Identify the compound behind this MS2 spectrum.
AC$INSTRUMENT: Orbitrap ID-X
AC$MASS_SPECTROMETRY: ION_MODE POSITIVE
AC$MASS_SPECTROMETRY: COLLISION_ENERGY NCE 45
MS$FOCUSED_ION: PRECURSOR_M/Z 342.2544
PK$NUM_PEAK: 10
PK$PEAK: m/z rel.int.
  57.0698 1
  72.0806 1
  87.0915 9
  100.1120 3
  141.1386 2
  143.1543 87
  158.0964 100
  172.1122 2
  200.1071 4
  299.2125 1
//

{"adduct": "[M+H]+", "formula": "C21H31N3O", "rdbe": "8", "name": "3-(1-ETHYL-1H-INDOL-6-YL)-1-[4-(2-METHYLPROPYL)PIPERAZIN-1-YL]PROPAN-1-ONE", "smiles": "CCn1ccc2ccc(CCC(=O)N3CCN(CC(C)C)CC3)cc21"}
